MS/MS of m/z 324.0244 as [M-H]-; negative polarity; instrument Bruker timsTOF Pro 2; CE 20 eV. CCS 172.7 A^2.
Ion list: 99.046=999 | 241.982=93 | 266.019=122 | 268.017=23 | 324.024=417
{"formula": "C14H16BrNO3", "fragments": "266.019 C12H13BrNO-, 241.982 C9H9BrNO2-, 99.046 C5H7O2-", "groups": "ester, amide, benzene ring, aryl bromide", "smiles": "C1(C)CC1C(=O)OCC(=O)Nc1ccc(Br)c(C)c1"}
